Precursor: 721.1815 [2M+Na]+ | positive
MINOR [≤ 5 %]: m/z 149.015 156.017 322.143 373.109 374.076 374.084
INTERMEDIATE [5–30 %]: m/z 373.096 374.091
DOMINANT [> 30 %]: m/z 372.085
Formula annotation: C15H18F3NO3S. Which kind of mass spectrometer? Bruker timsTOF Pro 2. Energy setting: 60 eV. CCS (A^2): 247.8.
